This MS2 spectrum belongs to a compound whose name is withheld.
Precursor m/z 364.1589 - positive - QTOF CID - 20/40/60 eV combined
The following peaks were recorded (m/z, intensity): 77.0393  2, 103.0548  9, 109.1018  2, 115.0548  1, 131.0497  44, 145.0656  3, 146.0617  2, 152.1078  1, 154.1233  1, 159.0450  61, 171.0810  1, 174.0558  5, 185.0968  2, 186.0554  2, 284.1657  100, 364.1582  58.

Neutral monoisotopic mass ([M+H]+): 364.1589 - 1.0073 = 363.1516 Da
Mass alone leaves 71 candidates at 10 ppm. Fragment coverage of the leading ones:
C19H23ClFN3O +0.7 ppm, 100%
C18H23FN3O2P +1.2 ppm, 100%
C17H19F2N5O2 +2.6 ppm, 100%
C19H25NO4S +3.3 ppm, 100%
C17H22FN5OS -3.5 ppm, 100%
The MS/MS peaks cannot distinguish C19H25NO4S from C17H19F2N5O2. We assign C19H25NO4S (+3.3 ppm error, RDBE 8).
Fragment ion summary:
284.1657 C18H22NO2+, loss of CH4O2S
174.0558 C10H8NO2+, loss of C9H18O2S
159.0450 C10H7O2+, loss of C9H19NO2S
131.0497 C9H7O+, loss of C10H19NO3S
103.0548 C8H7+, loss of C11H19NO4S
Fragment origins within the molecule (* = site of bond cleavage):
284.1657 *Cc1c(C(=O)N2CC(C)CCCC2C)oc2ccccc12
159.0450 *Cc1c(C(*)=O)oc2ccccc12
131.0497 *Cc1c(*)oc2ccccc12
Verdict: 1-[3-(methanesulfonylmethyl)-1-benzofuran-2-carbonyl]-2,6-dimethylazepane, formula C19H25NO4S, SMILES CC1CCCC(C)N(C(=O)c2oc3ccccc3c2CS(C)(=O)=O)C1.
